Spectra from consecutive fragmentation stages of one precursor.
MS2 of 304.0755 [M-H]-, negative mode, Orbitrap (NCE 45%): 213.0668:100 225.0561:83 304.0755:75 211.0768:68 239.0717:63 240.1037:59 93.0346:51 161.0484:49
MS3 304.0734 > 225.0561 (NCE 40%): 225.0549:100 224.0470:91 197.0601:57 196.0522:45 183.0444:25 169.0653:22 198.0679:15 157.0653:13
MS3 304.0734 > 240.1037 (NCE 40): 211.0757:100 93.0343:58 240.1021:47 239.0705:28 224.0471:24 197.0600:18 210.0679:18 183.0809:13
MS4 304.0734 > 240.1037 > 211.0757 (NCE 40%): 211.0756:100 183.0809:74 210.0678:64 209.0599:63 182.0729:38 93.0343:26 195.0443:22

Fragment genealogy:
C16H15ClNO3- -(C2H6ClN)-> C14H9O3-
C16H15ClNO3- -(CHClO)-> C15H14NO2- -(CH3N)-> C14H11O2-
Formula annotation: C16H16ClNO3
What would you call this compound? fenoldopam
SMILES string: Oc1ccc(C2CNCCc3c2cc(O)c(O)c3Cl)cc1
